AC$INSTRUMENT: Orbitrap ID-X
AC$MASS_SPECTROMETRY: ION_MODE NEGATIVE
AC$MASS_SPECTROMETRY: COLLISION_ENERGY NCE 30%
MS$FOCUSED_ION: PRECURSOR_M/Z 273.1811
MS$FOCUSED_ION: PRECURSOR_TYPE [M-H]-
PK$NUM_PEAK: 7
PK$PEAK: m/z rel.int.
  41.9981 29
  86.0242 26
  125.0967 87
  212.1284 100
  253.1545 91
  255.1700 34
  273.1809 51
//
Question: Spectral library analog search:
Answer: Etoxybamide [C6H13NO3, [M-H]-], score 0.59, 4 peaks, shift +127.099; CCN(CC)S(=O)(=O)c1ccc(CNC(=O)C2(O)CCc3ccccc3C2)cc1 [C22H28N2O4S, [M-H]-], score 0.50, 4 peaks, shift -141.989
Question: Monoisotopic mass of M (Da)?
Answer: 274.1893
Question: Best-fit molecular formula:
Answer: C13H26N2O4
Question: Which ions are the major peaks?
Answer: 255.1700 C13H23N2O3-; 212.1284 C11H18NO3-; 125.0967 C8H13O-; 86.0242 C3H4NO2-; 41.9981 CNO-
Question: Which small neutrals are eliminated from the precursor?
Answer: H2O (water) to 255.1700
Question: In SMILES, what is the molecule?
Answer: O=C(CCCCCCCC(=O)NCCO)NCCO
Question: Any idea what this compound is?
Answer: Adelmidrol
